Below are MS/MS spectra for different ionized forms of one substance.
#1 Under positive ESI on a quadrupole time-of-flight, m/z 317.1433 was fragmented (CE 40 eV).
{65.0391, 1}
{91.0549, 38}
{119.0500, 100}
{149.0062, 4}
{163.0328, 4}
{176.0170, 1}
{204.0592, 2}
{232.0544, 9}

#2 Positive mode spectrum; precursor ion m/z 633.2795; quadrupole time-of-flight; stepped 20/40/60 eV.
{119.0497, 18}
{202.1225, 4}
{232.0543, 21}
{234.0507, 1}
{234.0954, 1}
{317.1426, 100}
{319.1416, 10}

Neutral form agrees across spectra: 316.1360 from 317.1433 as [M+H]+, 316.1361 from 633.2795 as [2M+H]+.
Q: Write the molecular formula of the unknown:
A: C16H20N4OS
Q: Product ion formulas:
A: from the [2M+H]+ precursor, 317.1426 C16H21N4OS+, 232.0543 C11H10N3OS+, 202.1225 C13H16NO+, 119.0497 C8H7O+
Q: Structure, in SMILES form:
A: c1ccc(CNc2nc(C)ns2)cc1C(=O)N1CCCCC1
